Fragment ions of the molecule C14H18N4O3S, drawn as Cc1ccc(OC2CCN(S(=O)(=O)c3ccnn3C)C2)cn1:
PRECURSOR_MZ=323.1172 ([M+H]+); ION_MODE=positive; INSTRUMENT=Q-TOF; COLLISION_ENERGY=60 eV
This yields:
ProductMz Int.
67.042 0.090
80.050 0.057
82.065 0.151
92.049 0.038
94.029 0.102
97.040 0.079
109.053 0.026
110.060 1.000
145.007 0.034
CCS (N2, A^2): 170.9
